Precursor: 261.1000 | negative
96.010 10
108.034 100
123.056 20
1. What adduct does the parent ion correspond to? [M-H]-
2. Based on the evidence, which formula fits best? C12H14N4O3
3. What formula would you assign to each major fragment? 123.056 C6H7N2O-, 108.034 C5H4N2O-
4. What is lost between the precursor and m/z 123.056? C6H6N2O2
5. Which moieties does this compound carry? methoxy; urea; pyridine
6. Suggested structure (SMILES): c1(C)cc(CNC(=O)Nc2ccc(OC)nc2)on1
7. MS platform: Bruker timsTOF Pro 2
8. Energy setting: 20/40/60 eV combined
9. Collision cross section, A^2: 164.5
